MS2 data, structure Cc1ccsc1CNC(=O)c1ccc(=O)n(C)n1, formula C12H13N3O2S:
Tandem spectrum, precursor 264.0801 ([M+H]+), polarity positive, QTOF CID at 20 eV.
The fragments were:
mz = np.array([111.026,113.022,126.037,137.035,154.061,166.061,264.081])
intensity = np.array([67,4,4,27,39,27,100])
label = ["C6H7S+","","C6H8NS+","C6H5N2O2+","C6H8N3O2+","C7H8N3O2+","C12H14N3O2S+"]
CCS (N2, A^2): 167.4
